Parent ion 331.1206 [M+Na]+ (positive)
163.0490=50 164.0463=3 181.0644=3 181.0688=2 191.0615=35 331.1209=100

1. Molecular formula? C14H20N4O2S
2. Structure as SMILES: Cc1csc(C(NC(=O)NC2CCN(C)C2=O)C2CC2)n1
3. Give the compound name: 1-[cyclopropyl(4-methyl-1,3-thiazol-2-yl)methyl]-3-(1-methyl-2-oxopyrrolidin-3-yl)urea
4. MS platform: Bruker timsTOF Pro 2
5. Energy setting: 20/40/60 eV combined
6. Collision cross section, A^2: 174.4
